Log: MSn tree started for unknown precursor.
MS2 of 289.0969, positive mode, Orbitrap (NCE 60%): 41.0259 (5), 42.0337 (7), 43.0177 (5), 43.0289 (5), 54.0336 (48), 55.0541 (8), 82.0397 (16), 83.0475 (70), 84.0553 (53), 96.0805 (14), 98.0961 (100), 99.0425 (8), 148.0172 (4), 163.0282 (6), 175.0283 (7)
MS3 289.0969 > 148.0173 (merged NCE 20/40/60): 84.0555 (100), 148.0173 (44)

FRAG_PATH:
C10H17N4O4S+ -(C7H11NO2)-> C3H6N3O2S+
Precursor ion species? [M+H]+. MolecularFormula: C10H16N4O4S. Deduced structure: Cn1nncc1S(=O)(=O)N1CCC(C)(C)C1C(=O)O.
